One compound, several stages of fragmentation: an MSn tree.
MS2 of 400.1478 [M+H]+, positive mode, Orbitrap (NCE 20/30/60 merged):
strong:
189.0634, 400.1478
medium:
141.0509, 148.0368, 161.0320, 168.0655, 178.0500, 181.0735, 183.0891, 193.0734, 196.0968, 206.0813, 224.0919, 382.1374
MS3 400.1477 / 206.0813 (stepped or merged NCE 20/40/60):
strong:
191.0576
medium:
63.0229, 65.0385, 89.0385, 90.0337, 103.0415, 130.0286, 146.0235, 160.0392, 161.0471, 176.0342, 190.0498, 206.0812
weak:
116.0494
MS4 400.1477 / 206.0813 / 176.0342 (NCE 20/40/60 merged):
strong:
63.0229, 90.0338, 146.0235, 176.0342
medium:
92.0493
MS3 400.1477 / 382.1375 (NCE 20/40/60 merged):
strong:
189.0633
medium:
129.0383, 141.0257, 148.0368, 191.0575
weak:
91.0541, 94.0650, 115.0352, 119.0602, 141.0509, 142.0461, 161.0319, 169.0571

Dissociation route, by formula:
C18H21F3N3O4+, minus C7H9F3N2O gives C11H12NO3+, minus C2H6 gives C9H6NO3+
C18H21F3N3O4+, minus H2O gives C18H19F3N3O3+
1. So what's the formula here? C18H20F3N3O4
2. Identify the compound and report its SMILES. FC(F)(F)c1nn(CC(=O)Nc2cc(OC)c(OC)c(OC)c2)c2c1CCC2
